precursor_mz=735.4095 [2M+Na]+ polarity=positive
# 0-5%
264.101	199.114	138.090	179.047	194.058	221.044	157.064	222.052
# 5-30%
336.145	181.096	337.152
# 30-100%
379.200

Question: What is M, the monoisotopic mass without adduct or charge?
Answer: 356.2100
Question: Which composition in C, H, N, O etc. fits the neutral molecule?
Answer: C21H28N2O3
Question: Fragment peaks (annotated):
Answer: 379.200 C21H28N2NaO3+; 337.152 C18H22N2NaO3+; 264.101 C17H14NO2+; 181.096 C7H14N2NaO2+
Question: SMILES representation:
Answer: COC1CCN(C(=O)NCc2c(OC(C)C)ccc3ccccc23)CC1
Question: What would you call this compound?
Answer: 4-methoxy-N-{[2-(propan-2-yloxy)naphthalen-1-yl]methyl}piperidine-1-carboxamide
Question: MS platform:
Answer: Bruker timsTOF Pro 2
Question: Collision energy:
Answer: 60 eV
Question: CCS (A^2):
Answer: 259.1
